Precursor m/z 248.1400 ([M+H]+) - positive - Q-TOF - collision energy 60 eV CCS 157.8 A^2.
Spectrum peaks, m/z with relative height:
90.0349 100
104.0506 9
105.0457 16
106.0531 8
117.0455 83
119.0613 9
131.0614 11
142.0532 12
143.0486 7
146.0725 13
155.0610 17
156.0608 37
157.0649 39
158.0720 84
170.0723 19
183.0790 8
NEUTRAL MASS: 247.1321
FRAGMENTS: 170.0723 C10H8N3+; 158.0720 C9H8N3+; 155.0610 C10H7N2+; 146.0725 C8H8N3+; 142.0532 C9H6N2+; 117.0455 C7H5N2+; 105.0457 C6H5N2+; 90.0349 C6H4N+
FORMULA: C13H17N3O2
RDBE: 7
GROUPS: alcohol; methoxy; aniline nitrogen; nitrile; pyridine; pyrrolidine
SMILES: COC1CC(CO)N(c2cc(C#N)cc(C)n2)C1
